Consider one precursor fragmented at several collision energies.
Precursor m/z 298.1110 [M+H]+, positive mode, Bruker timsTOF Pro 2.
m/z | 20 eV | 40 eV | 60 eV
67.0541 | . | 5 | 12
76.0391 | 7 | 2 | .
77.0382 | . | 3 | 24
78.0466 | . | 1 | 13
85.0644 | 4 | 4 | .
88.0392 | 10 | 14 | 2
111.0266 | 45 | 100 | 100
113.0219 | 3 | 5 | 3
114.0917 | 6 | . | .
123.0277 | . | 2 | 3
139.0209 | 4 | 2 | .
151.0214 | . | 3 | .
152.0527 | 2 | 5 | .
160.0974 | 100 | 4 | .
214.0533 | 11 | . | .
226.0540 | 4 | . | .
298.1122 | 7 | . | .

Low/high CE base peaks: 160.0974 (C7H14NO3+) / 111.0266 (C6H7S+).
What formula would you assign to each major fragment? 214.0533 C9H12NO3S+; 160.0974 C7H14NO3+; 111.0266 C6H7S+; 88.0392 C3H6NO2+; 67.0541 C5H7+. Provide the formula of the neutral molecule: C14H19NO4S. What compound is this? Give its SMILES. Cc1ccc(CC(=O)N(CC(=O)O)C2CCOCC2)s1.
